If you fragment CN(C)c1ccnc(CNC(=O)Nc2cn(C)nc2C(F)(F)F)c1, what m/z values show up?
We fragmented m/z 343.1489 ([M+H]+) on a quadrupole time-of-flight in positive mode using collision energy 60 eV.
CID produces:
<80.050, 5> <81.058, 3>
<92.050, 11> <93.050, 10>
<94.065, 8> <108.081, 18>
<119.061, 4> <120.068, 5>
<135.092, 100> <152.118, 8>
<172.032, 5> <178.098, 2>
Collision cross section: 177.1
